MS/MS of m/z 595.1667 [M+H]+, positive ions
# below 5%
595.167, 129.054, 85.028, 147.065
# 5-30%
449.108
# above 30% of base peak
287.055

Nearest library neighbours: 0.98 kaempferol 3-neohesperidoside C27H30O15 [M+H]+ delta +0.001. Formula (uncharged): C27H30O15. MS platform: Orbitrap ID-X. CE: NCE 15%.
